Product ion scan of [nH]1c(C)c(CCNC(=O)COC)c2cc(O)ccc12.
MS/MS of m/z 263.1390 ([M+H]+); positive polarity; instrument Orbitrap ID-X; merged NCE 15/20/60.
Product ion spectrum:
129.0699 (4, C10H9+), 131.0729 (6, C9H9N+), 146.0965 (8, C10H12N+), 159.0680 (40, C10H9NO+), 174.0918 (100, C11H12NO+), 263.1401 (7, C14H19N2O3+)
